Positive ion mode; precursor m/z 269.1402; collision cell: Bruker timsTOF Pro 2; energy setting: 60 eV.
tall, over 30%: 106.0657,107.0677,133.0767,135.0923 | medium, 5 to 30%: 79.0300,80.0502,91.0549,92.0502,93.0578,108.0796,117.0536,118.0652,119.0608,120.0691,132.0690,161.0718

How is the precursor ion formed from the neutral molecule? [M+H]+
Determine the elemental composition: C15H16N4O
Best-matching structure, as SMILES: Cc1cnc2c(c1)N(C(=O)C(C)c1cnccn1)CC2
